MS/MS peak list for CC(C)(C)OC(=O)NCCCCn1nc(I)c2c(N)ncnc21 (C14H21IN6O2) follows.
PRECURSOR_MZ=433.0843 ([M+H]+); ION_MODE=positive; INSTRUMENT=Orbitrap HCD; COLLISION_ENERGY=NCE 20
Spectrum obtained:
ABUNDANT:
316.0052 [C9H11IN5+]	333.0315 [C9H14IN6+]	377.0213 [C10H14IN6O2+]
LESS ABUNDANT:
72.0804 [C4H10N+]	261.9581 [C5H5IN5+]
LOW ABUNDANCE:
205.1191 [C9H13N6+]	433.0844 [C14H22IN6O2+]
